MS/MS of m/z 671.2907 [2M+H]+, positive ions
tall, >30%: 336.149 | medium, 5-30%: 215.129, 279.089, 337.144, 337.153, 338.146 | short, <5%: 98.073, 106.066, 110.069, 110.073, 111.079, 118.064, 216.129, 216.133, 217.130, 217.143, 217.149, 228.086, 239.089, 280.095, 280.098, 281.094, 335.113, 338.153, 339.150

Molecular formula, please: C15H21N5O2S. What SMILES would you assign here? C1(NS(=O)(=O)c2cccc(NCc3n[nH]c(CC)n3)c2C)CC1. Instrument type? Bruker timsTOF Pro 2. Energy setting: stepped 20/40/60 eV. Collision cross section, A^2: 244.3.
